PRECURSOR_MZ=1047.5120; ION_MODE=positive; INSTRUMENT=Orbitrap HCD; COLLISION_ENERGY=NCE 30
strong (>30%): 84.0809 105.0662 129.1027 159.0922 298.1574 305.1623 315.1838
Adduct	[M+H]+
Formula	C58H66N10O9
Smiles	NCCCCC1NC(=O)C(Cc2c[nH]c3ccccc23)NC(=O)C(c2ccccc2)NC(=O)C2CC(OC(=O)NCCN)CN2C(=O)C(Cc2ccccc2)NC(=O)C(Cc2ccc(OCc3ccccc3)cc2)NC1=O
Name	Pasireotide
